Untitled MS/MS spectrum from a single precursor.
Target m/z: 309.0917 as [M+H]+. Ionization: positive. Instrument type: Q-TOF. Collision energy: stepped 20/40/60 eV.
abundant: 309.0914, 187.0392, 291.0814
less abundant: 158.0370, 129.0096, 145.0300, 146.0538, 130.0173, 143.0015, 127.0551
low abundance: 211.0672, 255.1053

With [M+H]+ as the ion type, we get M = 309.0917 - 1.0073 = 308.0844.
formula_candidates=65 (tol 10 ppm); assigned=C14H14ClFN4O; error=+1.3 ppm; rdbe=9
Diagnostic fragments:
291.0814 C14H13ClFN4+, loss of water (H2O)
255.1053 C14H12FN4+, loss of ClH3O
187.0392 C6H8ClN4O+, loss of C8H7F
146.0538 C10H7F+, loss of C4H8ClN4O
Parts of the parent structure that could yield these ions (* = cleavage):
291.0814 *C1CC(c2ccc(F)cc2)N(c2ncnc(N)c2Cl)C1
255.1053 *c1c(N)ncnc1N1CC(*)CC1c1ccc(F)cc1
187.0392 *C(O)CN(*)c1ncnc(N)c1Cl
Answer: C14H14ClFN4O, Nc1ncnc(N2CC(O)CC2c2ccc(F)cc2)c1Cl
